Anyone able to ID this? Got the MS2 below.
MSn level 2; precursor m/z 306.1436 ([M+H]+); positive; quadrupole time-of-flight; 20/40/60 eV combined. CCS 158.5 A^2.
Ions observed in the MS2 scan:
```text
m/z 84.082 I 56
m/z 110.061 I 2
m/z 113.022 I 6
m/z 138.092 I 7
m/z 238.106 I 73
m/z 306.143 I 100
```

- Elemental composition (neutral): C13H18F3N3O2
- 2D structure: C(COCC(F)(F)F)C(=O)N1CCCC(n2ccnc2)C1
